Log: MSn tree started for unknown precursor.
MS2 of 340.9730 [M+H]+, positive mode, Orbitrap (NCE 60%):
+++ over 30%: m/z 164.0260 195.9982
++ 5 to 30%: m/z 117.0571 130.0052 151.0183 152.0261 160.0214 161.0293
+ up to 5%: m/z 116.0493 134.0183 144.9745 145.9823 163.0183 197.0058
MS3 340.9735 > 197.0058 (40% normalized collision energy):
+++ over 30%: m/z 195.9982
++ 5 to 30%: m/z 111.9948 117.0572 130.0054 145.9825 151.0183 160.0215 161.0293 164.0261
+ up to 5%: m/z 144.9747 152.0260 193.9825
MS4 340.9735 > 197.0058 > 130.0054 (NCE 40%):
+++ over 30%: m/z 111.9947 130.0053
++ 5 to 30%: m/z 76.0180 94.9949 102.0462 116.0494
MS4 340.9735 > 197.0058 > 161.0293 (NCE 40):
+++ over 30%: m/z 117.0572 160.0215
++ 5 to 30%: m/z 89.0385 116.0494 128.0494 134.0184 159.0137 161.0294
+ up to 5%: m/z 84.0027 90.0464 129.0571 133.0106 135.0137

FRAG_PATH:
C14H11Cl2N2S2+ -(C5H3ClNS)-> C9H8ClNS+ -(ClH)-> C9H7NS+
What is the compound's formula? C14H10Cl2N2S2. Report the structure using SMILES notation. Clc1ccc(SCC#CCSc2ccc(Cl)cn2)nc1.
